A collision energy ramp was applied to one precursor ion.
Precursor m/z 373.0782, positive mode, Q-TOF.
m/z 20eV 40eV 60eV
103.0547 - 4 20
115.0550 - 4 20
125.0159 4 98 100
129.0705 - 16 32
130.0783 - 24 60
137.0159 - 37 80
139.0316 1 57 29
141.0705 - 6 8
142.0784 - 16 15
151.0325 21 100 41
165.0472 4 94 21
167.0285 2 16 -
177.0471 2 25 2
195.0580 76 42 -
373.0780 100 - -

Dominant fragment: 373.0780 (C19H18ClN2O2S+) at low energy, 125.0159 (C7H6Cl+) at high energy.
How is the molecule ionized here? [M+H]+
Main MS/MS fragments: 177.0471 C11H10Cl+, 165.0472 C10H10Cl+, 151.0325 C7H7N2S+, 142.0784 C11H10+, 139.0316 C8H8Cl+, 137.0159 C8H6Cl+, 130.0783 C10H10+, 129.0705 C10H9+
Provide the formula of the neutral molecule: C19H17ClN2O2S
Structure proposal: O=C(Nc1nc2ccccc2s1)C1(c2ccc(Cl)cc2)CCOCC1
